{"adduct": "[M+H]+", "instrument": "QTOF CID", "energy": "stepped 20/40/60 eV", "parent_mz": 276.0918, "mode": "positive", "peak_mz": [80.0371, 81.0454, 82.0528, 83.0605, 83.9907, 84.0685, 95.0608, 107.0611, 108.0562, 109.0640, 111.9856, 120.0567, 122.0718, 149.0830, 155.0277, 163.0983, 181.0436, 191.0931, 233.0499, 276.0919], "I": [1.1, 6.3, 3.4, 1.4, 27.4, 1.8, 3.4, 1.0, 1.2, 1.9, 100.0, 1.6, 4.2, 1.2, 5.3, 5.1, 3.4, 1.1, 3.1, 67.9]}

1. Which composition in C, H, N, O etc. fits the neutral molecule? C12H13N5OS
2. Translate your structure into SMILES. O=C(c1cncs1)N1CCN(c2cnccn2)CC1
